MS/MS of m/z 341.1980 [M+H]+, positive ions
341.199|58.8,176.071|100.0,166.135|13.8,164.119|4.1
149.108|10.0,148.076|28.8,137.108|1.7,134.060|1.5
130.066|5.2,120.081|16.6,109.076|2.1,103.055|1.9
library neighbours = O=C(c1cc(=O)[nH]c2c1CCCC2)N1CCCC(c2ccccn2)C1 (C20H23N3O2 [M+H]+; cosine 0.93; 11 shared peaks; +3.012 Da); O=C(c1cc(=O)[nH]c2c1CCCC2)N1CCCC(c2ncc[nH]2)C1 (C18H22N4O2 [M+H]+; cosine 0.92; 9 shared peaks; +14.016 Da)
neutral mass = 340.1899
formula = C19H24N4O2
smiles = Cn1ccnc1C1CCCN(C(=O)c2cc(=O)[nH]c3c2CCCC3)C1
name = 4-[3-(1-methyl-1H-imidazol-2-yl)piperidine-1-carbonyl]-1,2,5,6,7,8-hexahydroquinolin-2-one
instrument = Bruker timsTOF Pro 2
collision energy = 40 eV
ccs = 184.7
